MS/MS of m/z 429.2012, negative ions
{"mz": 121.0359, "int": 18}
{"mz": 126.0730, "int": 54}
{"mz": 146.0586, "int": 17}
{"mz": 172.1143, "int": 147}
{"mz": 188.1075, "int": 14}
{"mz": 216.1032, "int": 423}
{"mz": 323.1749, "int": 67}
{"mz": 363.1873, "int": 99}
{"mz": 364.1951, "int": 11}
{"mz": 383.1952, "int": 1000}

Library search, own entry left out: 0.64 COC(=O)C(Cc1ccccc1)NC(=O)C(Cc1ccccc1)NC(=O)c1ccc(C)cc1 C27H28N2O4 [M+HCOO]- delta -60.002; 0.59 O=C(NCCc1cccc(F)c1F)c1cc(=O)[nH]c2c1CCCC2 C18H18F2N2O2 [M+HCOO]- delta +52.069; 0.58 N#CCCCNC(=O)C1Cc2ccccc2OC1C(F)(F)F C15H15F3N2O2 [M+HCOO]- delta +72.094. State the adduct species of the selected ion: [M+HCOO]-. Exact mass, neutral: 384.2025. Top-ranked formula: C20H27F3N2O2. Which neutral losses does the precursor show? CH2O2 (formic acid from the adduct) to 383.1952. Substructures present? amide, benzene ring, pyrrolidine, trifluoromethyl. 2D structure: CC(C)(C)c1ccc(C(=O)NCC(=O)N2CCC(C(F)(F)F)C2(C)C)cc1. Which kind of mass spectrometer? Bruker timsTOF Pro 2. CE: 20/40/60 eV combined. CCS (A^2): 205.6.
